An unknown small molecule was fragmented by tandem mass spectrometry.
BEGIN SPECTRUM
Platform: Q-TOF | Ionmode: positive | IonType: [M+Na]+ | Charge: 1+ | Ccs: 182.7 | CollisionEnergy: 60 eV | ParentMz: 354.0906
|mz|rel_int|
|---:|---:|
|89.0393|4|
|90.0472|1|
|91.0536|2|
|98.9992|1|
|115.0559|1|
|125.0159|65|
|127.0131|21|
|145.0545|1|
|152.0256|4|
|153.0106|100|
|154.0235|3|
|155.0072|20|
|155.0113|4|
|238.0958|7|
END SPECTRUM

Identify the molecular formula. C15H22ClNO3S. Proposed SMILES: CCN(C(=O)c1ccc(Cl)cc1C)C(C)CS(=O)(=O)CC.
